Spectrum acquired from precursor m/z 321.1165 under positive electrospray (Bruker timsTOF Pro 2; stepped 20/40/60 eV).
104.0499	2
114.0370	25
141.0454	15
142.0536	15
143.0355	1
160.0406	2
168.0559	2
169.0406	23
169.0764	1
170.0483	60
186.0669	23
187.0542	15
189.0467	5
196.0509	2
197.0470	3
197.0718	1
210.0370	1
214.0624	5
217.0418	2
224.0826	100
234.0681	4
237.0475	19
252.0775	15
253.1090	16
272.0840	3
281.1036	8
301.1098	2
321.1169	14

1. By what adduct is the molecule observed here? [M+H]+
2. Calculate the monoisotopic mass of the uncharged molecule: 320.1085
3. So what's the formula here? C15H14F2N4O2
4. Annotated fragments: 281.1036 C15H13N4O2+; 252.0775 C14H10N3O2+; 237.0475 C11H7F2N2O2+
5. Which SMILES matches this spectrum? CC(C#N)CNC(=O)c1c[nH]nc1-c1cccc(OC(F)F)c1
